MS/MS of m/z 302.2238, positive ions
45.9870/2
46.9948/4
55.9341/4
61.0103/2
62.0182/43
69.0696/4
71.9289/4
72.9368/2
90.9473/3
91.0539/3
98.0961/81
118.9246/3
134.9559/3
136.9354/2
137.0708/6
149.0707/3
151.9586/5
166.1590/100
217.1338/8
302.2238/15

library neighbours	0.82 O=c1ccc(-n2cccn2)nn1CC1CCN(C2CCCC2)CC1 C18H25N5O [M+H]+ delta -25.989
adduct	[M+H]+
neutral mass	301.2154
formula	C18H27N3O
fragments	217.1338 C13H17N2O+, 166.1590 C11H20N+, 98.0961 C6H12N+
smiles	O=c1ccc(C2CC2)nn1CC1CCN(C2CCCC2)CC1
instrument	Orbitrap ID-X
collision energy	NCE 45%
